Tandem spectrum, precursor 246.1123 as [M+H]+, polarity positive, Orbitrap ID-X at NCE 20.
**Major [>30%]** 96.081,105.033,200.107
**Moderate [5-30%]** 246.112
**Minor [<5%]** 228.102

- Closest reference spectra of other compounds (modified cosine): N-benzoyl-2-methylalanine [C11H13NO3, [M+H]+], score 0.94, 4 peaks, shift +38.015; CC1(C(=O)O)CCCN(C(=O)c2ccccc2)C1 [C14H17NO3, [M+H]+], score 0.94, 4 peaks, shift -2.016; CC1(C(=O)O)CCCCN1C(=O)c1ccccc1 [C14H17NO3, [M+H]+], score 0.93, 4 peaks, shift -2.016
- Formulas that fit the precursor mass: C12H17F2NS (+0.2 ppm), C14H15NO3 (-0.7 ppm), C9H16ClN5O (+2.8 ppm), C9H18F3NOS (-4.5 ppm), C9H15F4NO2 (+4.6 ppm); 8 CHNOPSFCl formulas within 5 ppm
- Elemental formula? C14H15NO3
- Determine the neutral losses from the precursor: CH2O2 (formic acid (or H2O + CO)) to 200.107
- List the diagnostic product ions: 105.033 = benzoyl
- functional_groups: carboxylic acid, amide, benzene ring, piperidine, pyrrolidine
- SMILES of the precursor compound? O=C(O)C1C2CCC(C2)N1C(=O)c1ccccc1
